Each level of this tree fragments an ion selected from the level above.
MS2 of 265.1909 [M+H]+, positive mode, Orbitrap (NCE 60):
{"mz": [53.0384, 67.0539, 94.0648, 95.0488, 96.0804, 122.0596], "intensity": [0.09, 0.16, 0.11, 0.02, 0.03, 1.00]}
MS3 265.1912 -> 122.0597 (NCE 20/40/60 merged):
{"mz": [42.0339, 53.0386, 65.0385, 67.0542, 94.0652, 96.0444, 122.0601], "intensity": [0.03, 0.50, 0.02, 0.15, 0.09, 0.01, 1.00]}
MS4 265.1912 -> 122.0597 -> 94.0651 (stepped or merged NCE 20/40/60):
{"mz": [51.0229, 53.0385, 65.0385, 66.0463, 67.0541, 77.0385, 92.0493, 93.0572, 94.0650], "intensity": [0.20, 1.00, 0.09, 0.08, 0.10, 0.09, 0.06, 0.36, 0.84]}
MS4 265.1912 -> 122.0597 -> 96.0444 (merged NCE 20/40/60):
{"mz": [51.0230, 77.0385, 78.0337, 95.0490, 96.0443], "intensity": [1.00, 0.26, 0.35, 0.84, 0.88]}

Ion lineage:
C15H25N2O2+ -(C8H17NO)-> C7H8NO+ -(CO)-> C6H8N+
C15H25N2O2+ -(C8H17NO)-> C7H8NO+ -(C2H2)-> C5H6NO+
FORMULA	C15H24N2O2
SMILES	Cc1ccc(C(=O)NCC2(O)CCCCCC2)n1C
